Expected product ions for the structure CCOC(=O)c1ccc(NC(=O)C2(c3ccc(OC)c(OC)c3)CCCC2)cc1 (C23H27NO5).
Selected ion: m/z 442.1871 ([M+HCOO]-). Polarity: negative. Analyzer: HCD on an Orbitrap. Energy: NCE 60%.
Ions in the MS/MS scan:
ABUNDANT (over 30%) at m/z 44.9977, 175.0756, 189.0911.
